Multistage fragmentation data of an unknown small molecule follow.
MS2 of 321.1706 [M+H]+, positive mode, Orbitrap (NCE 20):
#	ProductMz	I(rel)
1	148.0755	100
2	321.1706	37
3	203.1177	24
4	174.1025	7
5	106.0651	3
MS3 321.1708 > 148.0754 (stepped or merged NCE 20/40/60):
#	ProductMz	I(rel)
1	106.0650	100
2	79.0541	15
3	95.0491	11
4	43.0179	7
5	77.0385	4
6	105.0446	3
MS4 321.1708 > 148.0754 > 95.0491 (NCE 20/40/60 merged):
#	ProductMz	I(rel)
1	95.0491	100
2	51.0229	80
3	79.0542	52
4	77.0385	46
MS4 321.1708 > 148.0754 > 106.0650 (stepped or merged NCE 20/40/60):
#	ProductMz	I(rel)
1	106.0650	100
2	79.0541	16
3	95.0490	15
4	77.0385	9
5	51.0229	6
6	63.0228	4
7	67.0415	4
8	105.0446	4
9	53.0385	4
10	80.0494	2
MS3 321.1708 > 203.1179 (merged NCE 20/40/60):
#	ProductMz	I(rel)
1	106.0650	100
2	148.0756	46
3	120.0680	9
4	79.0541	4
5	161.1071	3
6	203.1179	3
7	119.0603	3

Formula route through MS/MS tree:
C19H21N4O+ -(C10H11N3)-> C9H10NO+ -(C3H3N)-> C6H7O+
C19H21N4O+ -(C10H11N3)-> C9H10NO+ -(C2H2O)-> C7H8N+
C19H21N4O+ -(C7H6N2)-> C12H15N2O+
{"formula": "C19H20N4O", "smiles": "CC(=O)Nc1ccc(CN2CC(n3cnc4ccccc43)C2)cc1"}
